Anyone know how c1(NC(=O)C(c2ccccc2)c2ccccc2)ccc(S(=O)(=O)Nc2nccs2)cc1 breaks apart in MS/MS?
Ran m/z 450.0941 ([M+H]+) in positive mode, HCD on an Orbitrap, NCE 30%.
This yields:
92.049 ... 5 = C6H6N+ / 100.009 ... 3 = C3H4N2S+ / 101.017 ... 9 = C3H5N2S+ / 108.044 ... 22 / 140.017 ... 26 = C6H6NOS+ / 156.011 ... 100 = C6H6NO2S+ / 167.086 ... 36 = C13H11+ / 168.093 ... 2 = C13H12+ / 211.075 ... 5 / 286.123 ... 24 = C20H16NO+ / 288.139 ... 3 = C20H18NO+ / 350.085 ... 16 = C20H16NO3S+ / 450.093 ... 5 = C23H20N3O3S2+
